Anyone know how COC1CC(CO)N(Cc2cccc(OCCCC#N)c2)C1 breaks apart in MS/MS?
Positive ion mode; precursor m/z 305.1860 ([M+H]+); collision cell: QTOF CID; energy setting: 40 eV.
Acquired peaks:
mz,intensity
146.061,100
174.092,94
133.053,65
118.066,40
159.069,34
117.070,32
157.066,30
107.049,27
145.065,26
132.045,14
129.071,12
127.055,11
131.049,8
147.081,8
98.060,7
128.062,7
